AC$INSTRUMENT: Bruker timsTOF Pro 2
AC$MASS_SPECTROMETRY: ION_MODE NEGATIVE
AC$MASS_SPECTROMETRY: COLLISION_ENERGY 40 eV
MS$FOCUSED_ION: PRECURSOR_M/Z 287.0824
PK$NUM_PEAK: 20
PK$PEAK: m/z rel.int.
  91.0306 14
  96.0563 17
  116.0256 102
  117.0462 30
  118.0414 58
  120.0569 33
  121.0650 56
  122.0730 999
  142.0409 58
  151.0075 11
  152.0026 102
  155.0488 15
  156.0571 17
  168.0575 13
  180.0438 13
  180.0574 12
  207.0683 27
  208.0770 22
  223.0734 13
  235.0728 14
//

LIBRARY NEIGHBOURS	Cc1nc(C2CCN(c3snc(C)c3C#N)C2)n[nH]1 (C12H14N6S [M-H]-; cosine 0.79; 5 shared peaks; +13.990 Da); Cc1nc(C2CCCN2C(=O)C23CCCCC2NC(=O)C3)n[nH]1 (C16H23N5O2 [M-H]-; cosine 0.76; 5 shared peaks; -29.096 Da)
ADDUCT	[M-H]-
NEUTRAL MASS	288.0890
CANDIDATE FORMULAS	C18H12N2O2 (-0.7 ppm), C13H13ClN6 (+2.3 ppm), C8H18FN2O6P (+3.6 ppm); 46 CHNOPSFCl formulas within 10 ppm
FORMULA	C13H13ClN6
FRAGMENTS	152.0026 C6H3ClN3-; 142.0409 C8H4N3-; 122.0730 C6H8N3-; 121.0650 C6H7N3-; 120.0569 C6H6N3-; 118.0414 C6H4N3-; 117.0462 C7H5N2-; 116.0256 C6H2N3-
SMILES	Cc1nc(C2CCN(c3ncc(C#N)cc3Cl)C2)n[nH]1
NAME	5-chloro-6-[3-(5-methyl-1H-1,2,4-triazol-3-yl)pyrrolidin-1-yl]pyridine-3-carbonitrile
